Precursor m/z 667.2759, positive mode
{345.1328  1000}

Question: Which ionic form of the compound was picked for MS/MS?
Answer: [2M+Na]+
Question: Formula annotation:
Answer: C18H18N4O2
Question: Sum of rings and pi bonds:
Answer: 12
Question: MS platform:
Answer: Bruker timsTOF Pro 2
Question: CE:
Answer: stepped 20/40/60 eV
Question: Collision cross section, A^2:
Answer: 256.0
